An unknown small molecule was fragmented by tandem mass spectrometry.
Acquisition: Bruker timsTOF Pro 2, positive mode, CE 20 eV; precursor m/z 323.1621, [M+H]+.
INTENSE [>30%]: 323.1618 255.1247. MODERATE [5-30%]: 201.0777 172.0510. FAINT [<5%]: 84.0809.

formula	C17H18N6O
smiles	O=C(c1cnn(-c2ccccc2)n1)N1CCCC(n2cccn2)C1
